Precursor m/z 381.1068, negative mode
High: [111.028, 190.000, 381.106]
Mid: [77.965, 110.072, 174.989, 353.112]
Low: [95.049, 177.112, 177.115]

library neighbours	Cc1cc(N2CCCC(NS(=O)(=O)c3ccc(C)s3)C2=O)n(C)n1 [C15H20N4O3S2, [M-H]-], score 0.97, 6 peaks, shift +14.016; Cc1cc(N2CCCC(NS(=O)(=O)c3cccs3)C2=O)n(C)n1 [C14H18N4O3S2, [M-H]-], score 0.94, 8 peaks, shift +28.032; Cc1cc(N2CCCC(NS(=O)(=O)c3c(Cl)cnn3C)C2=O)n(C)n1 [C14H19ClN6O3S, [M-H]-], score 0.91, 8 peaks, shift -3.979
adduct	[M-H]-
neutral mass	382.1133
formula	C16H22N4O3S2
fragments	353.112 C15H21N4O2S2-, 190.000 C6H8NO2S2-, 174.989 C6H7O2S2-, 111.028 C6H7S-, 110.072 C5H8N3-, 77.965 NO2S-
groups	lactam, sulfonamide, thiophene, pyrazole
name	N-[1-(1,3-dimethyl-1H-pyrazol-5-yl)-2-oxopiperidin-3-yl]-4,5-dimethylthiophene-2-sulfonamide
smiles	Cc1cc(N2CCCC(NS(=O)(=O)c3cc(C)c(C)s3)C2=O)n(C)n1
instrument	Bruker timsTOF Pro 2
collision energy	20/40/60 eV combined
ccs	192.4
